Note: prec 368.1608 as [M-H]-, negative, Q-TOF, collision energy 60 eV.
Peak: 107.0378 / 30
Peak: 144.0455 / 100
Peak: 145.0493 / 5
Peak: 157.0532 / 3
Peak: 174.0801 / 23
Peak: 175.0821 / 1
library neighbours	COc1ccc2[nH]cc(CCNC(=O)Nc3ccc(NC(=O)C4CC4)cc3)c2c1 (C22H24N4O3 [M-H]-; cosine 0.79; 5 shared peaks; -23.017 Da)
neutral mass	369.1689
formula	C20H23N3O4
fragments	174.0801 C10H10N2O-, 144.0455 C9H6NO-, 107.0378 C6H5NO-
smiles	COCOc1ccc(NC(=O)NCCc2c[nH]c3ccc(OC)cc23)cc1
